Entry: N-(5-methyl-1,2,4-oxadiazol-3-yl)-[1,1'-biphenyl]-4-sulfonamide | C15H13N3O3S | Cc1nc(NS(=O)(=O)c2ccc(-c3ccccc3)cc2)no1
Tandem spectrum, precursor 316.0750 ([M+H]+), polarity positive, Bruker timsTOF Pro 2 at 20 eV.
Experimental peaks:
> 153.0706  0.204 "C12H9+"
> 168.0818  0.040
> 169.0647  0.048
> 181.0765  0.115
> 195.0927  0.042
> 201.0376  0.021 "C12H9OS+"
> 208.0877  0.098
> 210.1033  1.000
> 217.0324  0.226 "C12H9O2S+"
> 250.0987  0.056
> 256.0530  0.045 "C13H10N3OS+"
> 274.0649  0.064 "C13H12N3O2S+"
> 316.0756  0.425 "C15H14N3O3S+"
CCS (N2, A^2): 175.5
